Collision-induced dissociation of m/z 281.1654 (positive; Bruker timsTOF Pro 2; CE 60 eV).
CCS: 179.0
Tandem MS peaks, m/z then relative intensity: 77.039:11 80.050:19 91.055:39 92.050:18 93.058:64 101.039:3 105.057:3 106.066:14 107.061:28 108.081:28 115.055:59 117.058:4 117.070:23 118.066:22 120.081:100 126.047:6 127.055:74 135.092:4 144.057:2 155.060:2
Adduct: [M+H]+
Neutral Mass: 280.1576
Precursor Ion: C18H21N2O+
Fragments: 127.055 C10H7+, 120.081 C8H10N+, 117.070 C9H9+, 115.055 C9H7+, 108.081 C7H10N+, 107.061 C6H7N2+, 93.058 C6H7N+, 91.055 C7H7+
Formula: C18H20N2O
Groups: amide, benzene ring, pyridine
Smiles: CCc1cnccc1CNC(=O)C1CC1c1ccccc1
Name: (1S,2S)-N-[(3-ethylpyridin-4-yl)methyl]-2-phenylcyclopropane-1-carboxamide
